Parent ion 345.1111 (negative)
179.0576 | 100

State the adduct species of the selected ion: [M-H]-. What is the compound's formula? C15H15FN6O3. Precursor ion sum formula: C15H14FN6O3-. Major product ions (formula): 179.0576 C7H7N4O2-. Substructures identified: amide, pyridine, imidazole, pyrimidine, aryl fluoride. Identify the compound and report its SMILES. Cn1c(=O)c2c(ncn2CCC(=O)Nc2ccncc2F)n(C)c1=O. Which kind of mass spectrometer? Orbitrap ID-X. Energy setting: 30% (normalized).
